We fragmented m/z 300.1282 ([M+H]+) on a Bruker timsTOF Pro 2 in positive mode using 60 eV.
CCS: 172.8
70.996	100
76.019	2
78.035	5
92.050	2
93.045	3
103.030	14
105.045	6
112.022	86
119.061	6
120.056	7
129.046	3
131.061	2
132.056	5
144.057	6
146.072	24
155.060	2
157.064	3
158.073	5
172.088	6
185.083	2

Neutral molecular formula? C15H17N5S. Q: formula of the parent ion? C15H18N5S+. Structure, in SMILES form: C(#N)c1cccnc1N1CCN(Cc2csc(C)n2)CC1. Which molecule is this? 2-{4-[(2-methyl-1,3-thiazol-4-yl)methyl]piperazin-1-yl}pyridine-3-carbonitrile.
